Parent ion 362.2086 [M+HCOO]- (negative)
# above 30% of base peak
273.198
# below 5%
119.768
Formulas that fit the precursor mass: C18H27N3O2 (+0.2 ppm), C8H25F2N9O2 (+1.5 ppm), C13H28ClN7 (+2.9 ppm); 11 CHNOPSFCl formulas within 10 ppm. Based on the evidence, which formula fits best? C18H27N3O2. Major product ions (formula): 273.198 C17H25N2O-. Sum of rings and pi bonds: 7. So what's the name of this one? N3-[1-(2,4-dimethylphenyl)propan-2-yl]piperidine-1,3-dicarboxamide. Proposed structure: Cc1ccc(CC(C)NC(=O)C2CCCN(C(N)=O)C2)c(C)c1. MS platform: Bruker timsTOF Pro 2. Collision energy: stepped 20/40/60 eV. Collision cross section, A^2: 190.6.
